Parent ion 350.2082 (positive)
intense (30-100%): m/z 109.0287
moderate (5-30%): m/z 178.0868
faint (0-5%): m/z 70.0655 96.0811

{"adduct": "[M+H]+", "neutral_mass": "349.2002", "candidate_formulas": "C18H27N3O4 (+2.2 ppm), C18H30ClF2NO (+7.2 ppm), C14H23N9O2 (+9.9 ppm); 29 CHNOPSFCl formulas within 10 ppm", "formula": "C18H27N3O4", "rdbe": "7", "groups": "amide; tertiary amine; piperidine; furan", "smiles": "Cc1occc1C(=O)NC1CCN(CC(=O)NCC2CCCO2)CC1", "instrument": "Bruker timsTOF Pro 2", "collision_energy": "60 eV", "ccs": "192.2"}
